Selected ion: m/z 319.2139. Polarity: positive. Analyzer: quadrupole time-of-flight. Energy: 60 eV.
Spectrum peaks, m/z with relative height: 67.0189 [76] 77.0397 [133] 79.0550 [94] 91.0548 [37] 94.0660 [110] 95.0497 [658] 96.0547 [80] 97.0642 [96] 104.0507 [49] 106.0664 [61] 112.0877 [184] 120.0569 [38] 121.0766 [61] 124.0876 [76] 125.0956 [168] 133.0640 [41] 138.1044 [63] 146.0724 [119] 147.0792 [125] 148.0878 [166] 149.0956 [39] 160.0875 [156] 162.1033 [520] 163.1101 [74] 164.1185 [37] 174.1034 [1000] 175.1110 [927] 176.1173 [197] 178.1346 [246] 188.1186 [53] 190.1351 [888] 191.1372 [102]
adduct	[M+H]+
formula	C17H26N4O2
smiles	CC(C)c1nnc(C2CC(O)C(CNC(=O)C=C3CCC3)C2)[nH]1
